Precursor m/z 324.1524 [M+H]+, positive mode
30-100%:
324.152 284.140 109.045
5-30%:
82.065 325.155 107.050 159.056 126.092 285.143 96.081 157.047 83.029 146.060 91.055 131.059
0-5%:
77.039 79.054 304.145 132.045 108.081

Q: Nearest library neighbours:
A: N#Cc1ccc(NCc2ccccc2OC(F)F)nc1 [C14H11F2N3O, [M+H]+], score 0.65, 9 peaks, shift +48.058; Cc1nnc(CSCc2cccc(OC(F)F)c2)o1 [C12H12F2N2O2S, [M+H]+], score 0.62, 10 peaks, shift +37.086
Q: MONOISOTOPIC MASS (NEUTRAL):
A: 323.1445
Q: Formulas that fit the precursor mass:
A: C11H17N9O3 (-1.0 ppm), C7H21F3N7O2P (+1.5 ppm), C16H19F2N3O2 (+1.8 ppm), C21H22ClN (+3.2 ppm); 33 CHNOPSFCl formulas within 10 ppm
Q: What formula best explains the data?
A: C16H19F2N3O2
Q: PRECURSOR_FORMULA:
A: C16H20F2N3O2+
Q: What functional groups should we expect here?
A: secondary amine, benzene ring, pyrrolidine
Q: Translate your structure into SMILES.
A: C1NCC(C)C1Cc1nc(Cc2ccccc2OC(F)F)no1
Q: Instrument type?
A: Bruker timsTOF Pro 2
Q: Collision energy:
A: stepped 20/40/60 eV
Q: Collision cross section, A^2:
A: 167.5
